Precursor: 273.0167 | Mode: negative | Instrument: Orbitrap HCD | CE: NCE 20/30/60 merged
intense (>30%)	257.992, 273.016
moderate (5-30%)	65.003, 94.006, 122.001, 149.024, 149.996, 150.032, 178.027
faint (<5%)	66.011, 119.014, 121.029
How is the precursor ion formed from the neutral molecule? [M-H]-
Anyone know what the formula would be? C11H11ClO6
What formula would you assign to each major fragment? 257.992 C10H7ClO6-; 149.996 C7H2O4-; 65.003 C4HO-
Annotation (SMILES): O1C(=O)c2c(O)c(OC)c(O)c(Cl)c2C(O)C1C
